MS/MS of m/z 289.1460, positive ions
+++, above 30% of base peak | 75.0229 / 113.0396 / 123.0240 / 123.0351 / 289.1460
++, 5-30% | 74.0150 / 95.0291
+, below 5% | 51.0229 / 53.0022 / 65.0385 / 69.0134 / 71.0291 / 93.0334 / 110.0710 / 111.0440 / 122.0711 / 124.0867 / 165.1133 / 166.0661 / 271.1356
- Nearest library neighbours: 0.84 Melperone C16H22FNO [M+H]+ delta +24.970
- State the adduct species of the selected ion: [M+H]+
- Assigned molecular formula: C15H17FN4O
- Elemental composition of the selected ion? C15H18FN4O+
- Can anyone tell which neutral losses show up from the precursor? H2O (water) to 271.1356
- Substructure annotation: amide, benzene ring, piperazine, imidazole, aryl fluoride
- Propose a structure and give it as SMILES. Cn1ccnc1N1CCN(C(=O)c2ccc(F)cc2)CC1
- MS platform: Orbitrap ID-X, MSn scans merged into one pseudo-MS2
- Collision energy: NCE 20/40/45/60 merged
